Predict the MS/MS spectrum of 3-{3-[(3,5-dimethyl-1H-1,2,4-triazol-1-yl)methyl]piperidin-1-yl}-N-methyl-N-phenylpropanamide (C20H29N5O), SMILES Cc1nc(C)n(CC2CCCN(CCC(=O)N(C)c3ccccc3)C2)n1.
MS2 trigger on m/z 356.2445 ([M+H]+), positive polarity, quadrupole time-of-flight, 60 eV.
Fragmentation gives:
(82.0655,12.8)[C5H8N+] (94.0651,8.2)[C6H8N+] (95.0728,10.3)[C6H9N+] (110.0969,100.0)[C7H12N+] (134.0604,5.5)[C8H8NO+] (136.0872,12.0)[C7H10N3+] (164.1188,26.1)[C9H14N3+] (207.1612,8.0)[C11H19N4+]
